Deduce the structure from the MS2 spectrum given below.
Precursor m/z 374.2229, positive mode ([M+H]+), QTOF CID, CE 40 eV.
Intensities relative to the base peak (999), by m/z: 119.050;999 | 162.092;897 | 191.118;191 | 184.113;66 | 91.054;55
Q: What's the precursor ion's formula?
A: C24H28N3O+
Q: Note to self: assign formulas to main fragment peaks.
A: 191.118 C11H15N2O+; 162.092 C10H12NO+; 119.050 C8H7O+
Q: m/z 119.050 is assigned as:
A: C8H7O+
Q: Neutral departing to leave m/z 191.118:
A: C13H13N
Q: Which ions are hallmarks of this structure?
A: 91.054 = benzyl/tropylium
Q: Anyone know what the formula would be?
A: C24H27N3O
Q: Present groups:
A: amide; tertiary amine; benzene ring; indole
Q: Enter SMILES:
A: Cc1[nH]c2ccccc2c1C1=CCN(Cc2cccc(C(=O)N(C)C)c2)CC1
